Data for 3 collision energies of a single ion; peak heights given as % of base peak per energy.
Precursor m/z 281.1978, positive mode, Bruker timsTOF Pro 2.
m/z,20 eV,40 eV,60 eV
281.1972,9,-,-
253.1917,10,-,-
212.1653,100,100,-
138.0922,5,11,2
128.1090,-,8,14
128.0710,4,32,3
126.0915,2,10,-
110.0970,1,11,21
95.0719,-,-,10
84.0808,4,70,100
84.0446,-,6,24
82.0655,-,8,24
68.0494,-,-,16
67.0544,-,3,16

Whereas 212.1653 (C12H22NO2+) is the most intense fragment under gentle conditions, 84.0808 (C5H10N+) prevails under harsh ones.
Question: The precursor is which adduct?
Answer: [M+H]+
Question: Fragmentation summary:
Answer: 212.1653 C12H22NO2+, 138.0922 C8H12NO+, 128.1090 C7H14NO+, 128.0710 C6H10NO2+, 126.0915 C7H12NO+, 110.0970 C7H12N+, 95.0719 C6H9N+, 84.0808 C5H10N+
Question: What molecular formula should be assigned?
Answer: C14H24N4O2
Question: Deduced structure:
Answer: CC(C)COC1CCN(C(=O)CCn2ccnn2)CC1
